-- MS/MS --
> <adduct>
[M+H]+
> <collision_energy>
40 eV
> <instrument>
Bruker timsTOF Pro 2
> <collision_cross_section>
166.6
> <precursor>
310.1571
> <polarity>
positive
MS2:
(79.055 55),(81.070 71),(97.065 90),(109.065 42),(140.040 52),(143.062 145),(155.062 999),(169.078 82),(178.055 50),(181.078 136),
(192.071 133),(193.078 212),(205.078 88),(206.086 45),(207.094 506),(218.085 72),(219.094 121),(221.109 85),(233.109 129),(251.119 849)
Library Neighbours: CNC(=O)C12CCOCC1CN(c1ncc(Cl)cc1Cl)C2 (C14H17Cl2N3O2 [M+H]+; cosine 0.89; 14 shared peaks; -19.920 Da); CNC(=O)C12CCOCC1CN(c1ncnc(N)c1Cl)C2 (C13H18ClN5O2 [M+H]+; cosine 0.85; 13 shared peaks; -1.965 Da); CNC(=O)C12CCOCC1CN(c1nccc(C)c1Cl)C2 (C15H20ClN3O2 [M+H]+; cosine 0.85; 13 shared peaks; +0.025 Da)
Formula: C15H20FN3O3
Fragments: 251.119 C13H16FN2O2+; 207.094 C11H12FN2O+; 193.078 C10H10FN2O+; 155.062 C7H8FN2O+; 143.062 C6H8FN2O+
Smiles: CNC(=O)C12CCOCC1CN(c1nc(OC)ccc1F)C2
Name: (3aR,7aR)-2-(3-fluoro-6-methoxypyridin-2-yl)-N-methyl-octahydropyrano[3,4-c]pyrrole-7a-carboxamide
